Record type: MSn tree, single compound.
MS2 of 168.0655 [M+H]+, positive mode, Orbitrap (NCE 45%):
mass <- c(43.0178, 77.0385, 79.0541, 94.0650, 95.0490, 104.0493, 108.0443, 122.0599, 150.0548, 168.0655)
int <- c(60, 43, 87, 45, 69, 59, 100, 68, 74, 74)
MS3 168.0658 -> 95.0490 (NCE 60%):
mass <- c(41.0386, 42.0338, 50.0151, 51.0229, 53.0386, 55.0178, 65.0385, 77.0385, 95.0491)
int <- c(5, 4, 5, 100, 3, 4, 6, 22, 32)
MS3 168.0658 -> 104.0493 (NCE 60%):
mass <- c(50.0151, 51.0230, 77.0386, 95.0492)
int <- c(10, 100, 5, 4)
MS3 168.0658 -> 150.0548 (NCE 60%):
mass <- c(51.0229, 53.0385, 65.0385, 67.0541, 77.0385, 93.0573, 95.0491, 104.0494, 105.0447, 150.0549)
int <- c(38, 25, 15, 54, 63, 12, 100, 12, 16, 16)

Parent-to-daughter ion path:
C8H10NO3+ -(CH4O3)-> C7H6N+
C8H10NO3+ -(H2O)-> C8H8NO2+
- What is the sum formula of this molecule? C8H9NO3
- Inferred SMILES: Cc1cc(=O)[nH]c(C)c1C(=O)O
